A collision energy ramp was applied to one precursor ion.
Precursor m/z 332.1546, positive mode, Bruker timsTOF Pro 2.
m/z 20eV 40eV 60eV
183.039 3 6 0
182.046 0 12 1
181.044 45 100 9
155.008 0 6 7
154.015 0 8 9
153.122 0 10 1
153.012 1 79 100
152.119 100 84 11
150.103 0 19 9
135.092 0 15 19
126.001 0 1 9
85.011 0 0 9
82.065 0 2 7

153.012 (C6H5N2OS+) becomes the base peak at high energy, while 152.119 (C8H14N3+) holds that role at low energy.
ADDUCT: [M+H]+
FRAGMENTS: 181.044 C8H9N2OS+; 153.012 C6H5N2OS+; 152.119 C8H14N3+; 150.103 C8H12N3+; 135.092 C8H11N2+
FORMULA: C16H21N5OS
SMILES: O=C(Nc1nc(C2CCC2)cs1)N1CCC(c2ncc[nH]2)CC1
